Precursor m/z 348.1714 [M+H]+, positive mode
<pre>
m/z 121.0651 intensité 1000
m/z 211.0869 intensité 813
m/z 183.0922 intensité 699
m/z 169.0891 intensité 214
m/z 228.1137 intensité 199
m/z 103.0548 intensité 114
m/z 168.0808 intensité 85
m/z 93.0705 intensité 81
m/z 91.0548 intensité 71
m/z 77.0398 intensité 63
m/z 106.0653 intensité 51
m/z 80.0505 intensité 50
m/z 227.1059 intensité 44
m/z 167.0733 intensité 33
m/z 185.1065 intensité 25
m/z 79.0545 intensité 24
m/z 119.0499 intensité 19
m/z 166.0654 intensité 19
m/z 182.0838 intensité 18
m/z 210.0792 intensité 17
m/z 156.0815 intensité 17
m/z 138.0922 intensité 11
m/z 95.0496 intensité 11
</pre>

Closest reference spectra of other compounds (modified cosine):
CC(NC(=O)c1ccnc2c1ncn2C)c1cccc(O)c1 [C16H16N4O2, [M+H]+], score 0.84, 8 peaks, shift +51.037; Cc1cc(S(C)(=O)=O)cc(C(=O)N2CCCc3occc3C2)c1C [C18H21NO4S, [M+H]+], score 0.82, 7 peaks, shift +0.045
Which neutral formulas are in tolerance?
C21H21N3O2 (+2.2 ppm), C10H27ClFN7OS (-8.4 ppm), C14H28ClF2NO4 (-9.7 ppm); 52 CHNOPSFCl formulas within 10 ppm
Formula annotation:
C21H21N3O2
Translate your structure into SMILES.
O=C(NC1CCCc2occc21)NC(c1ccccc1)c1ccncc1
Which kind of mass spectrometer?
Bruker timsTOF Pro 2
Collision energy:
40 eV
Collision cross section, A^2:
190.7
